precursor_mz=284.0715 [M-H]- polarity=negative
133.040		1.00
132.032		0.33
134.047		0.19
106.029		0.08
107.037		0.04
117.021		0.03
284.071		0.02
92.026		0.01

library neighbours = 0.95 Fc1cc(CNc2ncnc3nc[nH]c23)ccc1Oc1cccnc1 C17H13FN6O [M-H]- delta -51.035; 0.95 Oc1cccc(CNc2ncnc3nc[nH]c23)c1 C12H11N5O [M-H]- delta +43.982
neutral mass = 285.0781
formula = C14H12ClN5
fragments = 134.047 C5H4N5-, 133.040 C5H3N5-, 132.032 C5H2N5-
diagnostic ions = 134.047 = deprotonated adenine
groups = benzene ring, imidazole, pyrimidine, aryl chloride
smiles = c1(Cl)cccc2c1CCC2Nc1ncnc2nc[nH]c12
instrument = Bruker timsTOF Pro 2
collision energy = 40 eV
ccs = 168.5
